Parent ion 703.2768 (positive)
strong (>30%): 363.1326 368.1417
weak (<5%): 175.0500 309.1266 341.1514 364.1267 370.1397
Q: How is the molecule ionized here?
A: [2M+Na]+
Q: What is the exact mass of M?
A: 340.1423
Q: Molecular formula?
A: C19H20N2O4
Q: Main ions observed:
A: 363.1326 C19H20N2NaO4+, 175.0500 C9H7N2O2+
Q: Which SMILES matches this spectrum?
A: COC(=O)c1ccc(C)c(NC(=O)Cc2ccc(NC(C)=O)cc2)c1
Q: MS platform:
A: Bruker timsTOF Pro 2
Q: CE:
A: stepped 20/40/60 eV
Q: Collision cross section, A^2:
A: 250.7
